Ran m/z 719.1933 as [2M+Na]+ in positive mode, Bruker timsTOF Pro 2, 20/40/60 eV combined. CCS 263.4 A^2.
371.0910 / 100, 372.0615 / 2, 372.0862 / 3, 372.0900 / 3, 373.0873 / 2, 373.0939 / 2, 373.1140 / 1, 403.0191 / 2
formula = C14H16N6O3S
